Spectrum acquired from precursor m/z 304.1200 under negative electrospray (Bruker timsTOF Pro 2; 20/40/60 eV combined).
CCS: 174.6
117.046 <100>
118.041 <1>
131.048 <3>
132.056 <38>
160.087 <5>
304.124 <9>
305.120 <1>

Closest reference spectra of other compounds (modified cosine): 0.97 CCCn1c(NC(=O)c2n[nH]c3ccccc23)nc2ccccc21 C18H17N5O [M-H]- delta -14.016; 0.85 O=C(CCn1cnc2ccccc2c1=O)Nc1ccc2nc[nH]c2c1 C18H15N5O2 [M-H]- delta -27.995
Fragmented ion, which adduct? [M-H]-
Formula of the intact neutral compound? C17H15N5O
Q: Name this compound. N-(1-ethyl-1H-1,3-benzodiazol-2-yl)-1H-indazole-3-carboxamide
What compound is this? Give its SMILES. CCn1c(NC(=O)c2n[nH]c3ccccc23)nc2ccccc21
